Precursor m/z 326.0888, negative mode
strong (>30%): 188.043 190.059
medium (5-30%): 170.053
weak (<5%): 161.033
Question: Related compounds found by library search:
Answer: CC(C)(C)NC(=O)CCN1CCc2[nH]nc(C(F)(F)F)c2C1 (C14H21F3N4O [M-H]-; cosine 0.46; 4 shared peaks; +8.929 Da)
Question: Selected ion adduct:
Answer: [M+Cl]-
Question: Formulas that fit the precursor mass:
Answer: C12H16F3N3O2 (-0.2 ppm), C17H19ClFN (+1.4 ppm), C10H21N5OS2 (+2.2 ppm); 10 CHNOPSFCl formulas within 5 ppm
Question: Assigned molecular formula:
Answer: C12H16F3N3O2
Question: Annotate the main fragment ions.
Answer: 161.033 C6H4F3N2-
Question: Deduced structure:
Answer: CC(C)(C)OC(=O)N1CCc2c(C(F)(F)F)n[nH]c2C1
Question: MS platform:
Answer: Orbitrap ID-X
Question: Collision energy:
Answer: NCE 60%
